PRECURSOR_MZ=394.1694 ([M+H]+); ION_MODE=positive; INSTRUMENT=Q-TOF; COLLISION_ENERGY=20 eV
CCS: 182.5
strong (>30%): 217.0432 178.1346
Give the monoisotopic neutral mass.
393.1623
Suggest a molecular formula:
C21H23N5OS
Ion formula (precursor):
C21H24N5OS+
Major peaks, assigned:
217.0432 C11H9N2OS+; 178.1346 C10H16N3+
What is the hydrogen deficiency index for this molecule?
13
Which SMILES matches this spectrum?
Cc1ccc(-c2ncccc2NC(=O)N2CCN(Cc3ccccn3)CC2)s1
